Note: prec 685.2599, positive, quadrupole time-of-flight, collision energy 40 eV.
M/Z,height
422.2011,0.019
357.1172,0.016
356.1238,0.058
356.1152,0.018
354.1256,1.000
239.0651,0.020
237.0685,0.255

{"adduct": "[2M+Na]+", "neutral_mass": "331.1354", "formula": "C17H21N3O2S", "smiles": "c1cccc(C)c1-c1nnc(SCC(=O)NC2CCCCC2)o1"}
